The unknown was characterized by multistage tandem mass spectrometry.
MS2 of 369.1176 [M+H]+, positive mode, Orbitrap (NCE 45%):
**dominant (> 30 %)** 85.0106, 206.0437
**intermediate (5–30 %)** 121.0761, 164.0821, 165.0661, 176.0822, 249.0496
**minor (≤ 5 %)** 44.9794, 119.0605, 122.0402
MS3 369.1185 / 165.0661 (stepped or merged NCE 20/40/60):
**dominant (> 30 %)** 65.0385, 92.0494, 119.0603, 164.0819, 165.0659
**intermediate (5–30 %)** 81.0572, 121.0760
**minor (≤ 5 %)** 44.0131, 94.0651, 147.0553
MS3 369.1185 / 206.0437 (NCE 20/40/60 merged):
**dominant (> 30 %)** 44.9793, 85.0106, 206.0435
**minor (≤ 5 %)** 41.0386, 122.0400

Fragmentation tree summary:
C19H18FN4OS+, minus C8H9N3O gives C11H9FNS+
1. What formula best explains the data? C19H17FN4OS
2. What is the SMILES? O=C(NCCc1csc(-c2ccc(F)cc2)n1)c1cc2c(nn1)CCC2
